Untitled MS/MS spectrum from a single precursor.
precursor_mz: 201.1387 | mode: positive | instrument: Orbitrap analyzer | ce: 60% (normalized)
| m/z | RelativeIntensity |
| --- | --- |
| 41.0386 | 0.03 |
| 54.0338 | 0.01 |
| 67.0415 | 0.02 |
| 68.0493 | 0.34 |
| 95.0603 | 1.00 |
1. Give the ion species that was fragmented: [M+H]+
2. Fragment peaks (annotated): 95.0603 C5H7N2+
3. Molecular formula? C13H16N2
4. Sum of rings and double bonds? 7
5. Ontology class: Xylenes
6. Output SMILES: Cc1cccc(C(C)c2cnc[nH]2)c1C
